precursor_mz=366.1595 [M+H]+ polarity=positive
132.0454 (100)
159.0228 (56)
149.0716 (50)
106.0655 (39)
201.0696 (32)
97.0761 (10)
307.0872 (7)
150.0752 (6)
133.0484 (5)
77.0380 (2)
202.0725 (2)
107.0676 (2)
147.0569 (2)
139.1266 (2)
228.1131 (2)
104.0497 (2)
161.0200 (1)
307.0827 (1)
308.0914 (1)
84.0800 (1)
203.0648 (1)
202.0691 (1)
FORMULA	C16H23N5O3S
DIAGNOSTIC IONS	77.0380 = phenyl
GROUPS	sulfonamide, urea, benzene ring, pyrazole
SMILES	Cc1nn(C(C)C)c(C)c1S(=O)(=O)NCc1cccc(NC(N)=O)c1
INSTRUMENT	Bruker timsTOF Pro 2
COLLISION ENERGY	40 eV
CCS	175.1
